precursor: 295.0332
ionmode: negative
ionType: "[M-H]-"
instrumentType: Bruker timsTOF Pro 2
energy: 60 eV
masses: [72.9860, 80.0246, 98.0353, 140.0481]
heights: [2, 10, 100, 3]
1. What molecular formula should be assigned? C11H12N4O2S2
2. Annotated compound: 2-acetamido-N-[3-(3-methylthiophen-2-yl)-1,2,4-thiadiazol-5-yl]acetamide
3. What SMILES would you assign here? CC(=O)NCC(=O)Nc1nc(-c2sccc2C)ns1
